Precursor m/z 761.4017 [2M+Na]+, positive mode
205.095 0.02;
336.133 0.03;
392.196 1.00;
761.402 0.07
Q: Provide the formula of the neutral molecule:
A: C21H27N3O3
Q: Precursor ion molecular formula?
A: C42H54N6NaO6+
Q: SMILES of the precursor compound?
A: Cc1cc(C(=O)N2CCC(C(=O)O)(c3ccccc3)CC2)nn1C(C)(C)C
Q: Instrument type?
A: Bruker timsTOF Pro 2
Q: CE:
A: 20/40/60 eV combined
Q: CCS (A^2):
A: 271.6
